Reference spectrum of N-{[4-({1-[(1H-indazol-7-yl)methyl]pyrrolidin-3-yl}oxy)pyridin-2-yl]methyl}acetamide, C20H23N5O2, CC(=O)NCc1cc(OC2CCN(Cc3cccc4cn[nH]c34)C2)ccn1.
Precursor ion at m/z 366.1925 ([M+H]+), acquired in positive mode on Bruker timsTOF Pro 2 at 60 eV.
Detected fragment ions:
Peak m/z,I,Annotation
77.039,0.10,C6H5+
103.055,0.04,
104.050,0.07,C7H6N+
108.045,0.08,C6H6NO+
125.071,0.07,C6H9N2O+
131.061,1.00,C8H7N2+
Ion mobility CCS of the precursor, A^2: 182.8
